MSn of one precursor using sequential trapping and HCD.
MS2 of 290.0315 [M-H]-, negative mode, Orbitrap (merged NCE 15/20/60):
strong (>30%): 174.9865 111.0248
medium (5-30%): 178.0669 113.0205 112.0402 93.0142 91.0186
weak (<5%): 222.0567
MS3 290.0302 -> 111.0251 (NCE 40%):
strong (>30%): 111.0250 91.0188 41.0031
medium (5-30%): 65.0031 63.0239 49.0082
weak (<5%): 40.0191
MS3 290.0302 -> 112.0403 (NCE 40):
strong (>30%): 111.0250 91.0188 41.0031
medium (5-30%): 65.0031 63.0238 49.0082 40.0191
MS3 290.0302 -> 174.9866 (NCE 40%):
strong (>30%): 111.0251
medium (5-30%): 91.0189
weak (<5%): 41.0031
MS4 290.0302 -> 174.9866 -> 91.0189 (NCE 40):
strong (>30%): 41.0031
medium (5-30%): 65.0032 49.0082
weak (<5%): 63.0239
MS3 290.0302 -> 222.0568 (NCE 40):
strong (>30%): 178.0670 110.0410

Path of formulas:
C11H10F2NO4S- -(C6H4F2O2S)-> C5H6NO2-
Provide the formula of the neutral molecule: C11H11F2NO4S
Write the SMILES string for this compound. O=C(O)C1CCCN1S(=O)(=O)c1c(F)cccc1F
